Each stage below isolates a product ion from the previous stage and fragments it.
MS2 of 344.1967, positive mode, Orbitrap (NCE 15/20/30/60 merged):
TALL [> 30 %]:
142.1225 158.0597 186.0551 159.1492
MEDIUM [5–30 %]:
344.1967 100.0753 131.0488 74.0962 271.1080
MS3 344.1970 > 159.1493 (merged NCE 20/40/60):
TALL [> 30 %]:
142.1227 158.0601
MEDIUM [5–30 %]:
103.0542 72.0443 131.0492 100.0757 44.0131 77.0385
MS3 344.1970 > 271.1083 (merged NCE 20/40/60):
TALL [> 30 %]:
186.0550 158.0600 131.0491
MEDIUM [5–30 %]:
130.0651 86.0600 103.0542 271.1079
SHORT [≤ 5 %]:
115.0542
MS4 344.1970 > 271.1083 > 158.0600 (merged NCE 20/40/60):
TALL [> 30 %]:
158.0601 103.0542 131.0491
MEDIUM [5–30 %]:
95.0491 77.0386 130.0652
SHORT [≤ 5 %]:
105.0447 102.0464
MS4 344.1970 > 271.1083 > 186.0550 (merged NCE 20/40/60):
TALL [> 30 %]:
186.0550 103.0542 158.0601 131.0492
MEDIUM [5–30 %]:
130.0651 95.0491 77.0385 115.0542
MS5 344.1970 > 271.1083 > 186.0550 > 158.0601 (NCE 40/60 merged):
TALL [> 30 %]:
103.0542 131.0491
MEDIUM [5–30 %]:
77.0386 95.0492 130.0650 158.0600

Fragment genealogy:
C19H26N3O3+ -(C11H7NO2)-> C8H19N2O+
C19H26N3O3+ -(C4H11N)-> C15H15N2O3+ -(C5H7NO2)-> C10H8NO+
C19H26N3O3+ -(C4H11N)-> C15H15N2O3+ -(C4H7NO)-> C11H8NO2+ -(CO)-> C10H8NO+
{"adduct": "[M+H]+", "formula": "C19H25N3O3", "smiles": "CCN(CC)C(=O)CCCNC(=O)Cc1cc2ccccc2c(=O)[nH]1"}
